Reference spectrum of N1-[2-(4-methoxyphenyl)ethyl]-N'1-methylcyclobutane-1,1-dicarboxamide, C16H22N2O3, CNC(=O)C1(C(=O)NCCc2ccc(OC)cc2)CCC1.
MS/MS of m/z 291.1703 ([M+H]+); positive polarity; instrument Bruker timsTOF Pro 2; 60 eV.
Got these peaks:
77.0398/71(C6H5+) 79.0556/57(C6H7+) 84.0817/9(C5H10N+) 91.0554/37(C7H7+) 103.0550/88(C8H7+) 105.0709/100(C8H9+) 120.0575/35(C8H8O+) 135.0813/51(C9H11O+)
